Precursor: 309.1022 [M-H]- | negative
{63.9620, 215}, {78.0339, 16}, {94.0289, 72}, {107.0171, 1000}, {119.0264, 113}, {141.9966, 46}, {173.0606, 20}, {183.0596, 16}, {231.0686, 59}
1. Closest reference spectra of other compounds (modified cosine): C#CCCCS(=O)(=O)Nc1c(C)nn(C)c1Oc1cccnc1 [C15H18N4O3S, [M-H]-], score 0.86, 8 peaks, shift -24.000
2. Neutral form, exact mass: 310.1100
3. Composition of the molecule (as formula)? C13H18N4O3S
4. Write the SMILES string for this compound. CCCS(=O)(=O)Nc1c(C)nn(C)c1Oc1cccnc1
5. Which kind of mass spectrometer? Bruker timsTOF Pro 2
6. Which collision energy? 40 eV
7. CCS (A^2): 170.2
